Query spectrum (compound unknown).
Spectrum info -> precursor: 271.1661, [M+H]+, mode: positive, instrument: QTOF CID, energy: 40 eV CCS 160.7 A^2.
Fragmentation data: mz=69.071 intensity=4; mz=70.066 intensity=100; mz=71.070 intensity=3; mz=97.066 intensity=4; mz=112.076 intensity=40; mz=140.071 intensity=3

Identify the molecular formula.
C13H22N2O4
Functional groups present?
carboxylic acid; amide; pyrrolidine
Give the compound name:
4-[(1-acetylpyrrolidin-2-yl)formamido]-4-methylpentanoic acid
Assigned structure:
CC(=O)N1CCCC1C(=O)NC(C)(C)CCC(=O)O
